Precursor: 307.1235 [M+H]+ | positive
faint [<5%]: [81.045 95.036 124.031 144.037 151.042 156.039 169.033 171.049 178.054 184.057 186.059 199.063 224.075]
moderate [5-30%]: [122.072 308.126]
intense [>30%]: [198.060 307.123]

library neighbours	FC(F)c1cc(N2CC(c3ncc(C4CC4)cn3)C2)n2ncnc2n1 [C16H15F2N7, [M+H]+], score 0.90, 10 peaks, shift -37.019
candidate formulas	C11H17ClF2N6 (-3.0 ppm), C12H12F2N8 (+3.0 ppm), C9H16F2N8S (-8.0 ppm), C10H22Cl2F2N4 (-8.9 ppm); 44 CHNOPSFCl formulas within 10 ppm
formula	C12H12F2N8
precursor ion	C12H13F2N8+
smiles	Cc1nc(C2CN(c3cc(C(F)F)nc4ncnn34)C2)n[nH]1
instrument	Bruker timsTOF Pro 2
collision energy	20/40/60 eV combined
ccs	170.7
